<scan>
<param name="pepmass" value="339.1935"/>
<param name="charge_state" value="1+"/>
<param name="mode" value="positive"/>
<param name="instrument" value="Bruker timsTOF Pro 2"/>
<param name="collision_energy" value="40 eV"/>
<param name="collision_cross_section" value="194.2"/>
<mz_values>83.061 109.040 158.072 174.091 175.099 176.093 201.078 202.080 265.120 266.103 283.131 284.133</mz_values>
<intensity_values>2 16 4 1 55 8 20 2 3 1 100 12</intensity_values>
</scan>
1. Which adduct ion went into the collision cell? [M+H]+
2. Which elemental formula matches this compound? C18H22N6O
3. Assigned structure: Cc1c(C(=O)Nc2cccc(-c3nncn3C)c2)cnn1C(C)(C)C
